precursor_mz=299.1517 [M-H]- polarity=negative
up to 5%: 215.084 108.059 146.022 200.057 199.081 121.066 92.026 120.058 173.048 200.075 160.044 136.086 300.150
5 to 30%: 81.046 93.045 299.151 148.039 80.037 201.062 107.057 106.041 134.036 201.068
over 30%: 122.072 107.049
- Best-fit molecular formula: C16H20N4O2
- Identify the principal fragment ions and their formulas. 148.039 C8H6NO2-; 122.072 C6H8N3-; 107.049 C7H7O-; 93.045 C5H5N2-; 81.046 C4H5N2-
- Sum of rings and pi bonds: 9
- Report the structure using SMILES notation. COc1cccc(C(=O)N2CCN(C)C(c3ncc[nH]3)C2)c1
- What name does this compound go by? 2-(1H-imidazol-2-yl)-4-(3-methoxybenzoyl)-1-methylpiperazine
- MS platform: Bruker timsTOF Pro 2
- Collision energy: 40 eV
- CCS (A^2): 166.7
